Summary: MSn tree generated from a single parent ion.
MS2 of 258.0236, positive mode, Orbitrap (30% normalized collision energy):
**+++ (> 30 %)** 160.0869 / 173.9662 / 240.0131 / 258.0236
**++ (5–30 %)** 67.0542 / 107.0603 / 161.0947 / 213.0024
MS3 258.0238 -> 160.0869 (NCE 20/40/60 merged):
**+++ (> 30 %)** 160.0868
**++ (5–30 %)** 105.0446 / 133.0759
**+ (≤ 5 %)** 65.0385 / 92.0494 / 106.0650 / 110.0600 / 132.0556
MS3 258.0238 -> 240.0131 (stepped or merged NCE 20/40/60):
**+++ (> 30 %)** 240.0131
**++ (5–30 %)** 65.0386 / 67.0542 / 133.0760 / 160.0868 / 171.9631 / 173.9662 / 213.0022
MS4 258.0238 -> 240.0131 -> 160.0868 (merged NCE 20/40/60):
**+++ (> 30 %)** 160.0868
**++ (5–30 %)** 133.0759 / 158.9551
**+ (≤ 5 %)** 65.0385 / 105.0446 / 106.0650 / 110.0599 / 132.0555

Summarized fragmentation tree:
C9H13BrN3O+ -(BrH3O)-> C9H10N3+
C9H13BrN3O+ -(H2O)-> C9H11BrN3+ -(BrH)-> C9H10N3+
In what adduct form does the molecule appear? [M+H]+
Neutral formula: C9H12BrN3O
Structural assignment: OC1(CNc2ncncc2Br)CCC1
